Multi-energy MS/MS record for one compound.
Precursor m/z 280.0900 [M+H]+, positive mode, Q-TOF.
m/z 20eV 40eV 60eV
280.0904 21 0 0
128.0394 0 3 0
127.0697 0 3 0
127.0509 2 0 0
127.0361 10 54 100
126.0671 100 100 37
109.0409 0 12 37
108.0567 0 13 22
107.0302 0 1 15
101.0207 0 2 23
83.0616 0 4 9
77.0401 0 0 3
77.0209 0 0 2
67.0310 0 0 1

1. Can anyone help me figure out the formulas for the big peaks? 127.0361 C7H5F2+
2. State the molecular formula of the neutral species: C13H11F2N3O2
3. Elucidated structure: Cc1cc(NC(=O)Cc2ccc(F)c(F)c2)nc(=O)[nH]1
4. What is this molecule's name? 2-(3,4-difluorophenyl)-N-(6-methyl-2-oxo-1,2-dihydropyrimidin-4-yl)acetamide
